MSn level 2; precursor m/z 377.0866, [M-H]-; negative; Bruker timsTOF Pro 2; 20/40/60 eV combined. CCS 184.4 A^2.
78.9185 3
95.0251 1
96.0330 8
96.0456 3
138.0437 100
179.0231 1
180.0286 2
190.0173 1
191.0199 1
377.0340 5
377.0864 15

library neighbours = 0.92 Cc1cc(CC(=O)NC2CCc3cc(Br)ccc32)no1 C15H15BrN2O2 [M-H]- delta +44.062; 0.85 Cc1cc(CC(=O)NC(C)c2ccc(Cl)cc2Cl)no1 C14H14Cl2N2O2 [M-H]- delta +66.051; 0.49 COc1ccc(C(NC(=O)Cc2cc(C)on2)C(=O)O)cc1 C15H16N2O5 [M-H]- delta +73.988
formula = C18H23BrN2O2
name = N-[2-(3-bromophenyl)-4-methylpentan-2-yl]-2-(5-methyl-1,2-oxazol-3-yl)acetamide
smiles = Cc1cc(CC(=O)NC(C)(CC(C)C)c2cccc(Br)c2)no1
